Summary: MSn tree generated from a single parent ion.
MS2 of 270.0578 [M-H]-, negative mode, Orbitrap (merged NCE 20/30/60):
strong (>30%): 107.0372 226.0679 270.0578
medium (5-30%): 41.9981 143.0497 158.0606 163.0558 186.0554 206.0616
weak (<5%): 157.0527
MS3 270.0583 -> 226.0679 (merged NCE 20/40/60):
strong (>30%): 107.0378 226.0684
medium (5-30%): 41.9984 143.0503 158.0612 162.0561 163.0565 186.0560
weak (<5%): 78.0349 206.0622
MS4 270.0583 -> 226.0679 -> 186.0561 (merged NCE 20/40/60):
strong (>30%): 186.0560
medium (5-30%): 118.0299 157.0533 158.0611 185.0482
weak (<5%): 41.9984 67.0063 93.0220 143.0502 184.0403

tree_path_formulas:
C12H10F2NO4- -(CO2)-> C11H10F2NO2- -(F2H2)-> C11H8NO2-
1. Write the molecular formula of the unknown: C12H11F2NO4
2. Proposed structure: FC1(F)CC(C(=O)Nc2ccc(O)c(C(=O)O)c2)C1
3. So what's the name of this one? 5-(3,3-difluorocyclobutaneamido)-2-hydroxybenzoic acid
